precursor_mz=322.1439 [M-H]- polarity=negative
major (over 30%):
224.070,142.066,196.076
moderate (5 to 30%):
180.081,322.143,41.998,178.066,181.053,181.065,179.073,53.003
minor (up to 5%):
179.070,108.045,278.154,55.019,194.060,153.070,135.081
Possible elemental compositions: C8H21F4N7S (-1.1 ppm), C20H21NO3 (-3.0 ppm), C11H23FN5O3P (-3.3 ppm), C13H26NO6P (+4.3 ppm); 18 CHNOPSFCl formulas within 5 ppm. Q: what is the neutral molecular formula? C20H21NO3. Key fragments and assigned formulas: 224.070 C14H10NO2-, 196.076 C13H10NO-, 181.065 C13H9O-, 181.053 C12H7NO-, 180.081 C13H10N-, 178.066 C13H8N-, 142.066 C10H8N-, 41.998 CNO-. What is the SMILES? c1cc(NC(=O)C2CC(=O)OC23CCCCC3)c2ccccc2c1. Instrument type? Orbitrap ID-X, MSn scans merged into one pseudo-MS2. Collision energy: merged NCE 15/20/40/60.
